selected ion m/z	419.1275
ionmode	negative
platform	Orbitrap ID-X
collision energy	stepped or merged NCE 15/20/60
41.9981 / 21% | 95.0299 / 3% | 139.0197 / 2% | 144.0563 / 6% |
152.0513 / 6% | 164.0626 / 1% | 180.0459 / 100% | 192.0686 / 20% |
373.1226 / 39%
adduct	[M+HCOO]-
neutral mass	374.1303
candidate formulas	C20H15FN6O (+0.4 ppm), C12H16F6N6O (+0.9 ppm), C14H22F4N2O3S (+1.5 ppm), C17H16F2N6O2 (-2.6 ppm), C10H21F3N8S2 (+2.7 ppm); 59 CHNOPSFCl formulas within 5 ppm
formula	C17H16F2N6O2
neutral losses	CH2O2 (formic acid from the adduct) to 373.1226
smiles	Cc1nnnn1-c1cc(NC(=O)NCC(O)c2ccc(F)cc2)ccc1F
